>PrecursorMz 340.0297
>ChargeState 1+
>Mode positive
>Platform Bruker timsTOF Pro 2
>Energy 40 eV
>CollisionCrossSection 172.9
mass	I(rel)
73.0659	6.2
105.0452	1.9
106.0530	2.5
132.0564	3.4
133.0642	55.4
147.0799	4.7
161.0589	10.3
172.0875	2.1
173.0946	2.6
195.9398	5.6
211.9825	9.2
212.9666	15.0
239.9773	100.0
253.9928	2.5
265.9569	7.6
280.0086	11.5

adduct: [M+H]+
neutral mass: 339.0219
precursor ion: C13H15BrN3O3+
fragments: 280.0086 C11H11BrN3O+; 239.9773 C8H7BrN3O+; 211.9825 C7H7BrN3+
formula: C13H14BrN3O3
rdbe: 8
groups: amide; methoxy; furan; pyrimidine; aryl bromide
smiles: CCC(OC)C(=O)Nc1cc(-c2ccc(Br)o2)ncn1
